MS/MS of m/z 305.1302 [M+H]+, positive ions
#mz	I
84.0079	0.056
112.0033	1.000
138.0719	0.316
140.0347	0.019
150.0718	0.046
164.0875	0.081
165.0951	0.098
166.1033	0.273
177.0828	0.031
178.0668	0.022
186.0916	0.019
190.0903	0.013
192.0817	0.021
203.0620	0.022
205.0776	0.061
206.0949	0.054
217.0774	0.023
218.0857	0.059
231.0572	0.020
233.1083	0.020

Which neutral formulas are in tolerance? C16H17FN2O3 (+2.0 ppm), C10H18FN6O2P (+5.4 ppm), C14H14F2N6 (-6.2 ppm), C8H22ClFN6OS (-6.3 ppm), C9H14F2N8O2 (+7.1 ppm); 44 CHNOPSFCl formulas within 10 ppm
Based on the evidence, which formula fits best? C16H17FN2O3
Q: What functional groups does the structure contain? amide, benzene ring, aryl fluoride
Translate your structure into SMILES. CCOc1nc(C(=O)N2CCCc3ccc(F)c(C)c32)co1
MS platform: Bruker timsTOF Pro 2
Which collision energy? 40 eV
CCS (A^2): 166.1
